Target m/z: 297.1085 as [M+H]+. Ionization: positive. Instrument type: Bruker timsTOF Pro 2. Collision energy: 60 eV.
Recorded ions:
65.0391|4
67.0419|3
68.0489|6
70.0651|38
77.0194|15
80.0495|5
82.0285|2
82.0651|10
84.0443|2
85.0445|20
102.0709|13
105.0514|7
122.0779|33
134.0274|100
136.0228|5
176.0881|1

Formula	C11H18F2N2O3S
Smiles	O=C(CCN1CCCS1(=O)=O)N1CC(CC(F)F)C1
